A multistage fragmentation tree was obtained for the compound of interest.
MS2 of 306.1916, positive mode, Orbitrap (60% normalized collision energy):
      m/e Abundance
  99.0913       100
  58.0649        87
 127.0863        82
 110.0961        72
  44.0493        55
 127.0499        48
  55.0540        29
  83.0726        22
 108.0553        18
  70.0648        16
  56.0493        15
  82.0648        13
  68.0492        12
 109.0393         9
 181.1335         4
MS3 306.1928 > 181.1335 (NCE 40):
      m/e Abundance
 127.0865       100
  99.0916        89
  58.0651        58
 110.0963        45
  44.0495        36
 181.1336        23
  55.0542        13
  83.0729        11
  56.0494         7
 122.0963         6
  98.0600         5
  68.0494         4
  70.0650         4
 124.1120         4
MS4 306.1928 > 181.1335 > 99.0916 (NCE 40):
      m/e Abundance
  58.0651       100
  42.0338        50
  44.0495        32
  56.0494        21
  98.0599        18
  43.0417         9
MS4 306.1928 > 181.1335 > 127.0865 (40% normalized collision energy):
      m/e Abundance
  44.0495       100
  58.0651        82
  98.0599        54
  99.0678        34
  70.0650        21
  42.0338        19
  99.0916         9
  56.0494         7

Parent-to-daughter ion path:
C15H24N5O2+ -(C5H7N3O)-> C10H17N2O+ -(C5H6O)-> C5H11N2+
C15H24N5O2+ -(C5H7N3O)-> C10H17N2O+ -(C4H6)-> C6H11N2O+
Fragmented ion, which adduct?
[M+H]+
Proposed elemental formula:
C15H23N5O2
In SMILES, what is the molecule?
CN1CCC(N2CCC(NC(=O)c3cn(C)cn3)CC2)C1=O
